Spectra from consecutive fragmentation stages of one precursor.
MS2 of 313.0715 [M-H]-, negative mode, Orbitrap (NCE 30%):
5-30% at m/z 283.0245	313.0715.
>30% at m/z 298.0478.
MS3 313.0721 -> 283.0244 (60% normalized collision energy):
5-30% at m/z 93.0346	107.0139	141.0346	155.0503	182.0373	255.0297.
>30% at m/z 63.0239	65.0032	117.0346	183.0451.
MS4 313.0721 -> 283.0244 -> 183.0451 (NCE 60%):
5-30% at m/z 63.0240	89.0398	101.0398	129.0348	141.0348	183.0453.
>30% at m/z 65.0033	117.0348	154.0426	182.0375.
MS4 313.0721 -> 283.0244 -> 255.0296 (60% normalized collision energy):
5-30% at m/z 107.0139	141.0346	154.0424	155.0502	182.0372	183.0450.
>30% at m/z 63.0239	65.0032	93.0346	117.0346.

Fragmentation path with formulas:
C17H13O6- -(C2H6)-> C15H7O6- -(CO)-> C14H7O5-
- What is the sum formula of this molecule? C17H14O6
- Name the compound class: Flavonoids
- Deduced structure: COc1cc(O)c2c(=O)c(OC)c(-c3ccc(O)cc3)oc2c1
- Substance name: Kumatakenin
- Which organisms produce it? Glycyrrhiza glabra, Chiliadenus iphionoides, Glycyrrhiza aspera and others
